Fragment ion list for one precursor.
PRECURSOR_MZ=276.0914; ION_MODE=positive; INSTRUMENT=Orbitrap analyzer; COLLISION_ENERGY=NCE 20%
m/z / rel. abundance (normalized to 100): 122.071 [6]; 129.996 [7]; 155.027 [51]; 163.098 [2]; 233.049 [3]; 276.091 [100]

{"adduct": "[M+H]+", "formula": "C12H13N5OS", "smiles": "O=C(c1cscn1)N1CCN(c2ncccn2)CC1"}
